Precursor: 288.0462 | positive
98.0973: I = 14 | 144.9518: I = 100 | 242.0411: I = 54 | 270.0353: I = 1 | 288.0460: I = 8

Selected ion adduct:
[M+H]+
Formulas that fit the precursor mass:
C12H14ClNO3S (+2.2 ppm), C6H15ClN5O2PS (+5.8 ppm), C9H9F4NO5 (-9.6 ppm), C6H12F2N5O2PS (-9.8 ppm); 47 CHNOPSFCl formulas within 10 ppm
Elemental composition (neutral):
C12H14ClNO3S
Formula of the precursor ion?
C12H15ClNO3S+
Which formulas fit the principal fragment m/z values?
242.0411 C11H13ClNOS+; 144.9518 C5H2ClOS+; 98.0973 C6H12N+
Contained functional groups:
carboxylic acid; amide; piperidine; thiophene; aryl chloride
Known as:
1-(3-chlorothiophene-2-carbonyl)-5-methylpiperidine-2-carboxylic acid
Predicted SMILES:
CC1CCC(C(=O)O)N(C(=O)c2sccc2Cl)C1
Instrument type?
Bruker timsTOF Pro 2
Which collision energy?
20 eV
Collision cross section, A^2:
157.2
